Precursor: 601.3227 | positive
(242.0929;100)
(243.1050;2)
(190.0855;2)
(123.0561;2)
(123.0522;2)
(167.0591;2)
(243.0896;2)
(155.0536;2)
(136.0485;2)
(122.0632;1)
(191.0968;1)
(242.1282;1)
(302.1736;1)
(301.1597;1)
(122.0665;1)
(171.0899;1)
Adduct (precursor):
[2M+H]+
Which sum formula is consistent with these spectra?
C16H20N4O2
Resolved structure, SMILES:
CCCNC(=O)c1cccc(C(=O)Nc2c(C)n[nH]c2C)c1
Instrument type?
Bruker timsTOF Pro 2
Energy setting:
60 eV
Collision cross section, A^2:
273.4
